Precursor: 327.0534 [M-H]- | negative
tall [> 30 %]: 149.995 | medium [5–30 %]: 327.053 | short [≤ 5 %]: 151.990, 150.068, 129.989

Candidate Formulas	C13H11F3N4OS (+0.3 ppm), C14H13FO8 (+3.8 ppm), C7H13F5N4O3S (-6.6 ppm), C18H11ClF2N2 (+8.5 ppm); 92 CHNOPSFCl formulas within 10 ppm
Formula	C13H11F3N4OS
Groups	urea, benzene ring, aryl fluoride
Smiles	O=C(Nc1nnc(C(F)F)s1)NC1CC1c1ccc(F)cc1
Instrument	Bruker timsTOF Pro 2
Collision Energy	20 eV
Ccs	171.1
